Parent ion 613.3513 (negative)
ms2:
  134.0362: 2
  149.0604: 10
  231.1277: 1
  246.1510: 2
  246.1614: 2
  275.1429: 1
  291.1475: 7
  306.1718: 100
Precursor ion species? [2M-H]-
Exact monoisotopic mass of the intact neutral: 307.1784
Empirical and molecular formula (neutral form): C17H25NO4
Assigned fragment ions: 306.1718 C17H24NO4-, 149.0604 C9H9O2-
Structural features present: carboxylic acid, methoxy, tertiary amine, benzene ring, piperidine
Structure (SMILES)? COc1ccc(CCC2CCCCN2CC(=O)O)cc1OC
Instrument: Bruker timsTOF Pro 2
Which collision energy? 60 eV
Collision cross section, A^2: 248.4
